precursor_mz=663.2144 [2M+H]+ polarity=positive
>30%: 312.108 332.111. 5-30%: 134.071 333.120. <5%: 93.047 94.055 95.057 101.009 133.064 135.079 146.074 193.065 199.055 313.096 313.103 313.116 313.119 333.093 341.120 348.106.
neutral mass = 331.1045
formula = C16H12F3N5
precursor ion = C32H25F6N10+
fragments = 332.111 C16H13F3N5+, 312.108 C16H12F2N5+, 134.071 C7H8N3+
rdbe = 12
smiles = N#Cc1cc(C(F)(F)F)ccc1NCCc1nnc2ccccn12
instrument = Bruker timsTOF Pro 2
collision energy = stepped 20/40/60 eV
ccs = 233.8
